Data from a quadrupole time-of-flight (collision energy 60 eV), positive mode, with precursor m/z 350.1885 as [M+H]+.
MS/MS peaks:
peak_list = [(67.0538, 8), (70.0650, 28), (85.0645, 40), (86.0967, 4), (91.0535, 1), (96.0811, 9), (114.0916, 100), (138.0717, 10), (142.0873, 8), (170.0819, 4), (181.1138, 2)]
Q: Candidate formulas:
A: C15H25F2N3O4 (-0.3 ppm), C20H28ClNO2 (+1.1 ppm), C10H26ClF2N7O2 (+2.2 ppm), C18H24FN3O3 (+3.0 ppm); 38 CHNOPSFCl formulas within 10 ppm
Q: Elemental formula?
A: C18H24FN3O3
Q: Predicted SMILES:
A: O=C(CN1CCCCC(O)C1=O)N1CCN(c2ccccc2F)CC1
